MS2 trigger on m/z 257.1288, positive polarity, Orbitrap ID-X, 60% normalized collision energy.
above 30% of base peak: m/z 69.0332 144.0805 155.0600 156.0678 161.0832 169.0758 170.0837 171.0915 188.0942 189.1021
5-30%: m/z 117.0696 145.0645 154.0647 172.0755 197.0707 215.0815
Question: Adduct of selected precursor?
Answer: [M+H]+
Question: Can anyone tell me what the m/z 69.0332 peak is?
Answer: C4H5O+
Question: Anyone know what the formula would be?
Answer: C15H16N2O2
Question: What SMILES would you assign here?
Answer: Cc1cc2[nH]c(=O)cc(C)c2cc1NC(=O)C1CC1
